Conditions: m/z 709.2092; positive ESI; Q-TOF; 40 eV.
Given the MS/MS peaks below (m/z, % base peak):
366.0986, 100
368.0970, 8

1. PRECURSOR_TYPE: [2M+Na]+
2. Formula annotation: C15H21NO6S
3. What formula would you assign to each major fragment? 366.0986 C15H21NNaO6S+
4. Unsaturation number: 6
